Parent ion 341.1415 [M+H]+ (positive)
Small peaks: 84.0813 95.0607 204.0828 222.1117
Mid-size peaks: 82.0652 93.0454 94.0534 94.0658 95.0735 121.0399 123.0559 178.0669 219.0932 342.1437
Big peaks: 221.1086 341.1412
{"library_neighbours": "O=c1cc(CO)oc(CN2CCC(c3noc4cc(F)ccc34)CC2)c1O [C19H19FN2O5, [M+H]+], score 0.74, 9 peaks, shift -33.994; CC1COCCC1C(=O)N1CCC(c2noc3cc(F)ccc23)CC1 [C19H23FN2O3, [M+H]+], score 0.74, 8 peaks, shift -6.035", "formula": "C18H17FN4O2", "fragments": "221.1086 C12H14FN2O+, 219.0932 C12H12FN2O+, 121.0399 C6H5N2O+", "diagnostic_ions": "84.0813 = tetrahydropyridinium (piperidine type)", "rdbe": "12", "smiles": "c1(C2CCN(C(=O)Cc3cncnc3)CC2)noc2cc(F)ccc12", "name": "1-[4-(6-fluoro-1,2-benzoxazol-3-yl)piperidin-1-yl]-2-(pyrimidin-5-yl)ethan-1-one", "instrument": "Bruker timsTOF Pro 2", "collision_energy": "20/40/60 eV combined", "ccs": "179.6"}
